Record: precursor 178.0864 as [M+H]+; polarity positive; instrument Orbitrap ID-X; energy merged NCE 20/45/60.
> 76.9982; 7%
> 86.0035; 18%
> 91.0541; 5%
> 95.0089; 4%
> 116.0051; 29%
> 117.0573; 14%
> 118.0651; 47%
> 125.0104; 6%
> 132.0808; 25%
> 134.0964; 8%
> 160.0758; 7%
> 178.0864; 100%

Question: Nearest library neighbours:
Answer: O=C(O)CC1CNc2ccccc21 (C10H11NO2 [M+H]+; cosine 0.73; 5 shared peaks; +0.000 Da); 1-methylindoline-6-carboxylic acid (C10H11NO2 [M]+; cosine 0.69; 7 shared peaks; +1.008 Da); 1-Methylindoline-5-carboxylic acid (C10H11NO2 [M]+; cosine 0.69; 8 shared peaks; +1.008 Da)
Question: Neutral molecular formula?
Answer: C10H11NO2
Question: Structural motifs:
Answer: carboxylic acid, pyridine
Question: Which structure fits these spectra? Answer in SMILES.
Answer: Cc1ccncc1C1CC1C(=O)O
